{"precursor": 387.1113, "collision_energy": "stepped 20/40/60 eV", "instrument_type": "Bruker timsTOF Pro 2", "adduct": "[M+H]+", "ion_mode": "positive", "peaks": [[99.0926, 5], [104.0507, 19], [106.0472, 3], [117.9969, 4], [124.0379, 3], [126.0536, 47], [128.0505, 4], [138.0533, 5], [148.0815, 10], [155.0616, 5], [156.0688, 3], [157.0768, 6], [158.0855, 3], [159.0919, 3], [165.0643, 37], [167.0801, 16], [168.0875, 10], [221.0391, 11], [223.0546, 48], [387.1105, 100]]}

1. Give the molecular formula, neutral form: C16H17F3N4O2S
2. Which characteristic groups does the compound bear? tertiary amine; sulfonamide; benzene ring; piperazine; pyrimidine; trifluoromethyl
3. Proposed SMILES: O=S(=O)(c1cnc(-c2ccccc2)nc1)N1CCN(CC(F)(F)F)CC1
